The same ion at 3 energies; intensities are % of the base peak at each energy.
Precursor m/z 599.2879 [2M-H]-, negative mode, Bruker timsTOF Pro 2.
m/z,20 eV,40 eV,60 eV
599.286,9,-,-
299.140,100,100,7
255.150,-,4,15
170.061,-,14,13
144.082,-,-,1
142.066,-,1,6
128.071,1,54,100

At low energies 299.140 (C17H19N2O3-) dominates the spectrum; 128.071 (C6H10NO2-) does so at high energies.
FRAGMENTS	299.140 C17H19N2O3-, 255.150 C16H19N2O-, 170.061 C11H8NO-, 128.071 C6H10NO2-
FORMULA	C17H20N2O3
SMILES	Cc1cccc2c(CC(=O)N3CCCC(C(=O)O)C3)c[nH]c12
